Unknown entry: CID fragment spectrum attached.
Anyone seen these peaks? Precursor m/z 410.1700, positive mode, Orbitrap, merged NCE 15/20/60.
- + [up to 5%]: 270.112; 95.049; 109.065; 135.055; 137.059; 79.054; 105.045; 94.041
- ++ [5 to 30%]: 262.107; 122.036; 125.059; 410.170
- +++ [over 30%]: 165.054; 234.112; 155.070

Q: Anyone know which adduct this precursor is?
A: [M+H]+
Q: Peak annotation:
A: 234.112 C13H16NO3+, 165.054 C9H9O3+, 125.059 C7H9O2+, 122.036 C7H6O2+, 95.049 C6H7O+
Q: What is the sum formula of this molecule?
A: C22H23N3O5
Q: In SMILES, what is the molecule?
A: COc1ccc(-c2noc(C3CCCN3C(=O)c3c(OC)cccc3OC)n2)cc1
Q: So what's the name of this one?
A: 5-[1-(2,6-DIMETHOXYBENZOYL)PYRROLIDIN-2-YL]-3-(4-METHOXYPHENYL)-1,2,4-OXADIAZOLE
